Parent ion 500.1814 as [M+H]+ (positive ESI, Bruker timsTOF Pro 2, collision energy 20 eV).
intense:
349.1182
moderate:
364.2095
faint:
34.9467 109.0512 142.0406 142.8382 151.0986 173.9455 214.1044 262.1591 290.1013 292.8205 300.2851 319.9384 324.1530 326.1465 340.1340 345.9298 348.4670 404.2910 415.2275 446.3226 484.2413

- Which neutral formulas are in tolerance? C16H32Cl2N9O3P (-0.3 ppm), C28H25N3O6 (-0.4 ppm), C16H36F2N3O6PS2 (-2.0 ppm), C19H38ClF3NO2PS2 (+3.8 ppm), C25H22FN9S (+7.7 ppm); 337 CHNOPSFCl formulas within 10 ppm
- Proposed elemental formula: C28H25N3O6
- Candidate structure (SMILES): CCN(CC(=O)Nc1ccc2c(c1)OCCO2)C(=O)c1ccc2c(c1)C(=O)N(Cc1ccccc1)C2=O
